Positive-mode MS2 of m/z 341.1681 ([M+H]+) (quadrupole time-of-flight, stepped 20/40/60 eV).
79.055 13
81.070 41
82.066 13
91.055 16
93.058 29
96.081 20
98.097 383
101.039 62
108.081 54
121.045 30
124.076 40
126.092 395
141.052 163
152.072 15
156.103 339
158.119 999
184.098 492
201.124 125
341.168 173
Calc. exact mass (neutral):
340.1598
Which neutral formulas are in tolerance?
C18H26FO3P (+1.4 ppm), C16H27ClF2O3 (-2.5 ppm), C17H22F2N2O3 (+2.9 ppm), C12H22F6N2O2 (+6.7 ppm), C17H25ClF4 (+8.0 ppm); 45 CHNOPSFCl formulas within 10 ppm
Formula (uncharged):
C17H22F2N2O3
Main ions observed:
201.124 C9H17N2O3+; 184.098 C9H14NO3+; 158.119 C8H16NO2+; 156.103 C8H14NO2+; 141.052 C8H7F2+; 126.092 C7H12NO+; 98.097 C6H12N+; 81.070 C6H9+
Notes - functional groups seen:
ester; methoxy; urea; benzene ring; piperidine; aryl fluoride
Suggested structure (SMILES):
COC(=O)C1CCN(C(=O)NC(C)c2cccc(F)c2F)CC1C
